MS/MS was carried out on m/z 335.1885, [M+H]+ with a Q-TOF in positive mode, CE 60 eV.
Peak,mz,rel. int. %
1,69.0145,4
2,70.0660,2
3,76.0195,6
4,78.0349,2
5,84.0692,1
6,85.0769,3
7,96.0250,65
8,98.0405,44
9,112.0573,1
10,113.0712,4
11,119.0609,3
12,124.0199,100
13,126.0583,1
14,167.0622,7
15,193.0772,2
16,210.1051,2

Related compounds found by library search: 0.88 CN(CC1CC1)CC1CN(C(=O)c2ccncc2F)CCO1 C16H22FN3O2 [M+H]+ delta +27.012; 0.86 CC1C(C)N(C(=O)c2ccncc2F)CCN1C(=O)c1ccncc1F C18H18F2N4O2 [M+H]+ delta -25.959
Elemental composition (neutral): C17H23FN4O2
What's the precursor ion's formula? C17H24FN4O2+
Which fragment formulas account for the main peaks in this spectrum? 124.0199 C6H3FNO+, 98.0405 C5H5FN+, 96.0250 C5H3FN+
What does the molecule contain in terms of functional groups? amide; urea; pyridine; piperazine; aryl fluoride
Annotation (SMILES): O=C(NC1CCCCC1)N1CCN(C(=O)c2ccncc2F)CC1
